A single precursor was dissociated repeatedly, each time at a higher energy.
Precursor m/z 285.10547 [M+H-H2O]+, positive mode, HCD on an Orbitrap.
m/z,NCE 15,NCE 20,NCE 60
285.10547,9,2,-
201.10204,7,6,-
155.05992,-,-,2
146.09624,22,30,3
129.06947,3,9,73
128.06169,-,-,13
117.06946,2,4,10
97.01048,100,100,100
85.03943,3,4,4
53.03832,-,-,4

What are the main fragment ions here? 146.09624 C10H12N+; 129.06947 C10H9+; 128.06169 C10H8+; 97.01048 C5H5S+
What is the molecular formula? C16H18N2O2S
What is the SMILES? O=C(NCc1cccs1)NCC1(O)CCc2ccccc21
